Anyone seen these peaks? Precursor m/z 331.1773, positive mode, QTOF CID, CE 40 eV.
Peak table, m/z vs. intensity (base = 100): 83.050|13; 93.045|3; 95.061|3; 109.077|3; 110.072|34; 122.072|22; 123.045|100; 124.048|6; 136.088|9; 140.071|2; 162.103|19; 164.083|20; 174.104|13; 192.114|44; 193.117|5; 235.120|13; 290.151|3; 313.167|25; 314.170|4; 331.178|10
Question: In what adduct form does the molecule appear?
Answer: [M+H]+
Question: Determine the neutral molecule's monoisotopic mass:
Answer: 330.1692
Question: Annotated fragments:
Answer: 313.167 C17H21N4O2+; 192.114 C10H14N3O+; 123.045 C7H7O2+; 122.072 C6H8N3+; 110.072 C5H8N3+
Question: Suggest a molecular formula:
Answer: C17H22N4O3
Question: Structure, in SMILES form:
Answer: Cc1nccc(NC2COCCC2NC(=O)c2cc(C)c(C)o2)n1
